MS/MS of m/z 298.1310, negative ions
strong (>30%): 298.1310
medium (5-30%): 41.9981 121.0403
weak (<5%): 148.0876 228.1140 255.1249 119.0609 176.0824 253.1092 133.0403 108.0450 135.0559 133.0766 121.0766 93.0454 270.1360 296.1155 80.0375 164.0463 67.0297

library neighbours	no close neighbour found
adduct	[M-H]-
neutral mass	299.1382
formula	C15H17N5O2
fragments	255.1249 C14H15N4O-; 148.0876 C8H10N3-; 121.0403 C6H5N2O-; 119.0609 C7H7N2-; 41.9981 CNO-
diagnostic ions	41.9981 = cyanate
groups	amide, pyridine, piperidine, imidazole
smiles	C1C(c2ncc[nH]2)CCCN1C(=O)c1ccc(C(N)=O)nc1
instrument	Orbitrap ID-X
collision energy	NCE 20/45/60 merged
